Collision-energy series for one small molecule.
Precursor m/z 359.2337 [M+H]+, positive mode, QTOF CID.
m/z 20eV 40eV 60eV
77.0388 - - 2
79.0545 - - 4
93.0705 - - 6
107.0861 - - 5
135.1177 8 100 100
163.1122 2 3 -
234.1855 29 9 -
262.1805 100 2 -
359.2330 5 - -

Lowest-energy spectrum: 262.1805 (C16H24NO2+) on top. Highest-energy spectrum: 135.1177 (C10H15+) on top.
fragments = 262.1805 C16H24NO2+; 234.1855 C15H24NO+; 135.1177 C10H15+
formula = C21H30N2O3
smiles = c1cc(CNC(=O)C(NC(=O)C23CC4CC(CC(C4)C2)C3)C(C)C)co1
